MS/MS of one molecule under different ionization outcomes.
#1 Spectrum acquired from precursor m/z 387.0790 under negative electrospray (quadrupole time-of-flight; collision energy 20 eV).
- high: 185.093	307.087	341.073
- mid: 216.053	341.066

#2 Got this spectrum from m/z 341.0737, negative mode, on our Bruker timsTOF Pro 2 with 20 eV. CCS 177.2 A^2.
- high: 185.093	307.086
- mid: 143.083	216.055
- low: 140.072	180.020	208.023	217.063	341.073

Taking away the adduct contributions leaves 342.0808 from 387.0790 as [M+HCOO]-, 342.0810 from 341.0737 as [M-H]-.
- Which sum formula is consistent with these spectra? C15H19ClN2O3S
- Which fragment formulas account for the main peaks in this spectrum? from the [M-H]- precursor, 185.093 C8H13N2O3-, 143.083 C6H11N2O2-, 140.072 C7H10NO2-
- Suggested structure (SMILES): c1cc(CSCC(=O)N2CCC(O)(C(N)=O)CC2)ccc1Cl
